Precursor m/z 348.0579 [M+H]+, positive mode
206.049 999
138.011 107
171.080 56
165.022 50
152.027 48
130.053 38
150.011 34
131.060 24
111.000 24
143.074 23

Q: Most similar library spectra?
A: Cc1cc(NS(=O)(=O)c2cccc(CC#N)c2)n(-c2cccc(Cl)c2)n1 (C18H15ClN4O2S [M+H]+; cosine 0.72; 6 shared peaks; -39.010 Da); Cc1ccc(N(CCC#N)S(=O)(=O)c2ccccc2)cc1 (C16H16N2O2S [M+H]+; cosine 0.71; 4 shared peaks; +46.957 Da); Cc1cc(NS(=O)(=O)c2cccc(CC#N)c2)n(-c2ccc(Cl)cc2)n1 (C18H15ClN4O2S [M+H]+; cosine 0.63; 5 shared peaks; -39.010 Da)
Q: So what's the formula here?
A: C16H14ClN3O2S
Q: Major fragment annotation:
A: 206.049 C10H9ClN3+
Q: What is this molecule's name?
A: 3-[(benzenesulfonyl)methyl]-5-(4-chlorophenyl)-4-methyl-4H-1,2,4-triazole
Q: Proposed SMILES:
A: Cn1c(CS(=O)(=O)c2ccccc2)nnc1-c1ccc(Cl)cc1
Q: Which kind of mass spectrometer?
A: Bruker timsTOF Pro 2
Q: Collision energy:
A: 60 eV
